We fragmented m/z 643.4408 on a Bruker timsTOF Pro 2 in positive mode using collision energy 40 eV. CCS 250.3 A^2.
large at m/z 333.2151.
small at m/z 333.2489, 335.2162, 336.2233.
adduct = [2M+Na]+
formula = C17H30N2O3
